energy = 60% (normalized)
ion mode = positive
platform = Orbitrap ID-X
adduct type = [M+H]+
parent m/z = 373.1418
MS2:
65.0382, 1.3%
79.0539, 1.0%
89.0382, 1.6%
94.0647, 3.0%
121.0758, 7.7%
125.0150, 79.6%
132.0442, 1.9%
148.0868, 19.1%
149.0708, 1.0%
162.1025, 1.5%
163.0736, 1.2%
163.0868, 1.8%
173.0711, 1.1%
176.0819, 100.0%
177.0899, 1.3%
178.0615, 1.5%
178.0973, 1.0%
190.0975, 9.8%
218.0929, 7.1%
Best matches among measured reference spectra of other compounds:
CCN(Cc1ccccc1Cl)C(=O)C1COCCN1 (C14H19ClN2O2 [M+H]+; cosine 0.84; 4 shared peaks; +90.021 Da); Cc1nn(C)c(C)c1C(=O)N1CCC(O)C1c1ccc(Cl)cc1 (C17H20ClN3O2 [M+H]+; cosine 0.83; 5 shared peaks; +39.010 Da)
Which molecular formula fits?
C19H21ClN4O2
Notable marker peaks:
125.0150 = chlorobenzyl
Functional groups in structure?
amide; benzene ring; pyrazole; pyrimidine; aryl chloride
Proposed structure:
Cc1nc2cc(=O)[nH]n2c(C)c1CCC(=O)N(C)Cc1ccc(Cl)cc1
